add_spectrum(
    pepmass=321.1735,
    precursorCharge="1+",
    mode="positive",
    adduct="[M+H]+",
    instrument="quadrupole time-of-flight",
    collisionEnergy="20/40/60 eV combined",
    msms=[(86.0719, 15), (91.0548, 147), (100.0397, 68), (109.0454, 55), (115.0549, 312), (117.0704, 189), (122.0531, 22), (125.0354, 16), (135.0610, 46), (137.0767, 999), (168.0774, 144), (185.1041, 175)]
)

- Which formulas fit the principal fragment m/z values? 185.1041 C7H13N4O2+; 168.0774 C7H10N3O2+; 137.0767 C9H10F+; 135.0610 C9H8F+; 117.0704 C9H9+; 109.0454 C7H6F+; 91.0548 C7H7+
- The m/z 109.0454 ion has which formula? C7H6F+
- What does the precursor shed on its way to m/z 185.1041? C9H9F
- Do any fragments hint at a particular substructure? 109.0454 = fluorobenzyl; 91.0548 = benzyl/tropylium
- Molecular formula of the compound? C16H21FN4O2
- Anyone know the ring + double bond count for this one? 8
- Structure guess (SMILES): Cc1ccc(C(C)NC(=O)CCc2nc(N(C)C)no2)cc1F
